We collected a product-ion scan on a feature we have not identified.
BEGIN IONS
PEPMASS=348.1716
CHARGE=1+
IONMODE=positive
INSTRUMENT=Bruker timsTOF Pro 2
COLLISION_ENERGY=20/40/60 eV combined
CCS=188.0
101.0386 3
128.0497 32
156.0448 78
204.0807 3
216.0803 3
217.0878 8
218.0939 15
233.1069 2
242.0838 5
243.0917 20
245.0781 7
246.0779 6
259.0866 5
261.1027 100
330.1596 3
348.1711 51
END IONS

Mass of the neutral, [M+H]+ basis: 348.1716 - 1.0073 = 347.1643 Da
51 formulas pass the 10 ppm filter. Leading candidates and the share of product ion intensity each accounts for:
C19H26NO3P -2.0 ppm, 79%
C12H23FN7O2P +2.4 ppm, 91%
C21H21N3O2 +2.7 ppm, 93%
C14H18FN9O +7.2 ppm, 93%
Tie-break: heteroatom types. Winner C21H21N3O2 (+2.7 ppm, RDBE 13); runner-up C14H18FN9O needs more element kinds.
Sub-formulas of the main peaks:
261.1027 C17H13N2O+, loss of morpholine (C4H9NO)
259.0866 C17H11N2O+, loss of C4H11NO
246.0779 C16H10N2O+, loss of C5H12NO
243.0917 C17H11N2+, loss of C4H11NO2
242.0838 C17H10N2+, loss of C4H12NO2
156.0448 C10H6NO+, loss of C11H16N2O
128.0497 C9H6N+, loss of C12H16N2O2
The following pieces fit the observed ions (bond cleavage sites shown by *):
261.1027 *Cc1cccc(NC(=O)c2cccc3cccnc23)c1
259.0866 *Cc1cccc(NC(=O)c2cccc3cccnc23)c1
246.0779 *c1cccc(NC(=O)c2cccc3cccnc23)c1
156.0448 *C(=O)c1cccc2cccnc12
Identified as O=C(Nc1cccc(CN2CCOCC2)c1)c1cccc2cccnc12 (molecular formula C21H21N3O2).
